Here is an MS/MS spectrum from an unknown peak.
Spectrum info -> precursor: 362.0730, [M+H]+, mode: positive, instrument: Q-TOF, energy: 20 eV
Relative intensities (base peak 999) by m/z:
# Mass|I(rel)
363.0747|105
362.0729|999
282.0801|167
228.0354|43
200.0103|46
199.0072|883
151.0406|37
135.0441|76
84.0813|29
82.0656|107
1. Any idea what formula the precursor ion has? C14H20NO6S2+
2. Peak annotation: 282.0801 C13H16NO4S+, 199.0072 C8H7O4S+, 82.0656 C5H8N+
3. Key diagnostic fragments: 84.0813 = tetrahydropyridinium (piperidine type)
4. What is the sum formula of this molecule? C14H19NO6S2
5. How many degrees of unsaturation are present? 6
6. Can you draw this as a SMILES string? O1CCOc2cc(S(=O)(=O)N3CCC(S(C)(=O)=O)CC3)ccc21
